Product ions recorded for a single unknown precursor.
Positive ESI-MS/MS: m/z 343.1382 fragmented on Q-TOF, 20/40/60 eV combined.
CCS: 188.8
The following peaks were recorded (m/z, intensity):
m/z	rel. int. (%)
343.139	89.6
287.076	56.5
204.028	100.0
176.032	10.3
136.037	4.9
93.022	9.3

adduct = [M+H]+
formula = C15H17F3N4O2
smiles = CC(C)Cn1cc(NC(=O)c2ccc(OCC(F)(F)F)nc2)cn1
name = N-[1-(2-methylpropyl)-1H-pyrazol-4-yl]-6-(2,2,2-trifluoroethoxy)pyridine-3-carboxamide
